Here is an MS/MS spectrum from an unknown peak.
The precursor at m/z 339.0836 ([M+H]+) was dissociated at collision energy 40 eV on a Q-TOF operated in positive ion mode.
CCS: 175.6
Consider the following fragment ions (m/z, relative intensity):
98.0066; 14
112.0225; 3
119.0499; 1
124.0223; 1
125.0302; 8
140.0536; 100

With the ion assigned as [M+H]+, the free molecule has mass 339.0836 - 1.0073 = 338.0763.
Mass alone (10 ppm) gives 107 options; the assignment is C15H18N2O3S2, error +1.3 ppm, RDBE 8.
Consistent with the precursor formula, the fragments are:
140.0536 C7H10NS+, loss of C8H9NO3S
125.0302 C6H7NS+, loss of C9H12NO3S
112.0225 C5H6NS+, loss of C10H13NO3S
Candidate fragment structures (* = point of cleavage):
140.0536 *C(C)(CC)c1nccs1
112.0225 *C(*)(C)c1nccs1
Our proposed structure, c1cc(S(=O)(=O)NC(C)(CC)c2nccs2)cc2c1OCC2, matches the formula C15H18N2O3S2.
